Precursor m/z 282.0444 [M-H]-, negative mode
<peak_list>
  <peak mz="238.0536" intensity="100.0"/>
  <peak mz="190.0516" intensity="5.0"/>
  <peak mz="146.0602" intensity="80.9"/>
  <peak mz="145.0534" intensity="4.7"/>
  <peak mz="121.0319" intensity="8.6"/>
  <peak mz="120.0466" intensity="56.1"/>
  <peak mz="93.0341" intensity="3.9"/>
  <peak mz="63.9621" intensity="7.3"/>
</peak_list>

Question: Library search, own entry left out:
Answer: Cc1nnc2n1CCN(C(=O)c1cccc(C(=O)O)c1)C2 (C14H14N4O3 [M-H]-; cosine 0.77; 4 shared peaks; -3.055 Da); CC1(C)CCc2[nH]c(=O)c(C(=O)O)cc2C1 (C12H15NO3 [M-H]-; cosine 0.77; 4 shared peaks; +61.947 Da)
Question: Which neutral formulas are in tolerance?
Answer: C12H13NO5S (+0.8 ppm), C12H11ClFN3O2 (-2.5 ppm), C10H16ClFNO3P (-8.3 ppm), C9H15Cl2N3O3 (+9.3 ppm); 40 CHNOPSFCl formulas within 10 ppm
Question: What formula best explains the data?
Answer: C12H13NO5S
Question: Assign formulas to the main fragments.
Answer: 238.0536 C11H12NO3S-; 146.0602 C9H8NO-; 121.0319 C4H9O2S-; 120.0466 C7H6NO-; 63.9621 O2S-
Question: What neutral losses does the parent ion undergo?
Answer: CO2 (carbon dioxide) to 238.0536
Question: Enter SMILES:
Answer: O=C(O)c1ccc(C(=O)NC2CCS(=O)(=O)C2)cc1
Question: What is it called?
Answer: 4-[(1,1-dioxo-1lambda6-thiolan-3-yl)carbamoyl]benzoic acid
Question: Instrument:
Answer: Bruker timsTOF Pro 2
Question: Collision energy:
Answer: 40 eV
Question: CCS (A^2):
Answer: 175.5
